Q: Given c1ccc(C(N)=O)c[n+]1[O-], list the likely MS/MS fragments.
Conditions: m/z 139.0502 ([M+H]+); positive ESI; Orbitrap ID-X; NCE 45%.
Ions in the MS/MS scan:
>30% | 79.041 [C5H5N+] 96.044 [C5H6NO+] 106.029 [C6H4NO+]
5-30% | 95.036 [C5H5NO+] 139.050 [C6H7N2O2+]
